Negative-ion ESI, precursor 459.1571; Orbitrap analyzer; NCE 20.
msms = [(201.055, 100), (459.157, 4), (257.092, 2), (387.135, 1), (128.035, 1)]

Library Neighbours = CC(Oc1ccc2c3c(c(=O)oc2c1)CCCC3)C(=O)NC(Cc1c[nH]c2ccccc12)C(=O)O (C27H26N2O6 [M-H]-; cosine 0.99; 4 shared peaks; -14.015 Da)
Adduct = [M-H]-
Neutral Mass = 460.1634
Formula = C26H24N2O6
Fragments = 201.055 C12H9O3-
Class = Organic acids and derivatives / Carboxylic acids and derivatives
Smiles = CC(Oc1ccc2c3c(c(=O)oc2c1)CCC3)C(=O)NC(Cc1c[nH]c2ccccc12)C(=O)O
Name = EiM07-17155
